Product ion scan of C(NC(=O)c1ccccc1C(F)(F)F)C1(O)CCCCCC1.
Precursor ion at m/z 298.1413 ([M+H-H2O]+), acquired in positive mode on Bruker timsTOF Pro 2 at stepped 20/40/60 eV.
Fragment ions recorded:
s > 30 %: 145.027	173.021	298.142
m 5–30 %: 67.054	102.034	109.101	130.029	150.035	170.042	190.048	202.048
w ≤ 5 %: 81.070
Ion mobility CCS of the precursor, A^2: 161.0
